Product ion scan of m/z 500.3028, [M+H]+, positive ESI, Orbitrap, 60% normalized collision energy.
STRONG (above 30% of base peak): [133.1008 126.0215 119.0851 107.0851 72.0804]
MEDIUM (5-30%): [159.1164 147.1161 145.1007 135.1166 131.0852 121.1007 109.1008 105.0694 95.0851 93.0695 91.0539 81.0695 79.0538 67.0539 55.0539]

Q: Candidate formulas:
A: C27H38FN5O3 (-0.7 ppm), C26H45NO6S (-2.5 ppm), C20H43FN5O6P (+4.1 ppm); 49 CHNOPSFCl formulas within 5 ppm
Q: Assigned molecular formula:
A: C26H45NO6S
Q: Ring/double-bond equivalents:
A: 5
Q: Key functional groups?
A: amide, alcohol, sulfonic acid, steroid-type tetracycle
Q: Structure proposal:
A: CC(CCC(=O)NCCS(=O)(=O)O)C1CCC2C3C(O)CC4CC(O)CCC4(C)C3CCC12C
Q: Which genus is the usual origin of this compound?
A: Homo
